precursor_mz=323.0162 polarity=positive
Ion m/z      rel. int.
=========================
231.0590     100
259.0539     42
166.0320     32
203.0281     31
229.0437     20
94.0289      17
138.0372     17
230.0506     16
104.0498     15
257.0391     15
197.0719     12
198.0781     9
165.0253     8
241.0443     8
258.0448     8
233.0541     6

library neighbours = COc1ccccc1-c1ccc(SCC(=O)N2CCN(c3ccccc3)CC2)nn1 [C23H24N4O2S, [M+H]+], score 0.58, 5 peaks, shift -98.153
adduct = [M+H]+
candidate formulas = C9H13ClF2O6S (-0.1 ppm), C13H10N2O4S2 (+2.3 ppm), C12H13Cl2FN2OS (-6.3 ppm), C11H9F3N2O2S2 (+9.8 ppm); 100 CHNOPSFCl formulas within 10 ppm
formula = C13H10N2O4S2
precursor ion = C13H11N2O4S2+
smiles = O=c1[nH]c(-c2ccco2)nc2sc3c(c12)CCS(=O)(=O)C3
instrument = Bruker timsTOF Pro 2
collision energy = 40 eV
ccs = 169.8
